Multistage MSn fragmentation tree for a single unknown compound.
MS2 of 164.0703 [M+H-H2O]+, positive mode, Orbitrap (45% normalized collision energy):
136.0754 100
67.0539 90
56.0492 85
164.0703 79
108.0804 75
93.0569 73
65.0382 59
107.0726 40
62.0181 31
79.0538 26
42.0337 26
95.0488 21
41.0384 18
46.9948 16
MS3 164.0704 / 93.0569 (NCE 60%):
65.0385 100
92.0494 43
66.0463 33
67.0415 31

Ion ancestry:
C9H10NO2+, minus C3H3O2 gives C6H7N+
1. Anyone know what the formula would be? C9H11NO3
2. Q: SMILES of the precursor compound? CC1CCc2onc(C(=O)O)c2C1
